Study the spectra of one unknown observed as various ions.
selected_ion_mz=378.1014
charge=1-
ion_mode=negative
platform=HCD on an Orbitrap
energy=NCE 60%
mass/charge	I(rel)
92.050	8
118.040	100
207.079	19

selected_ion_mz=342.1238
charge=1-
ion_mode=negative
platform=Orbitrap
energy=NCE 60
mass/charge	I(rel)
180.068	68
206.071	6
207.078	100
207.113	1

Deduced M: 343.1320 from 378.1014 as [M+Cl]-; 343.1311 from 342.1238 as [M-H]-.
Q: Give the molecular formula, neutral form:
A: C21H17N3O2
Q: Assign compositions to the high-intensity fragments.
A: from the [M+Cl]- precursor, 92.050 C6H6N-
Q: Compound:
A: 3-(1H-benzimidazol-2-yl)-N-(1,3-benzodioxol-5-ylmethyl)aniline
Q: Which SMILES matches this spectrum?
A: c1cc(NCc2ccc3c(c2)OCO3)cc(-c2nc3ccccc3[nH]2)c1
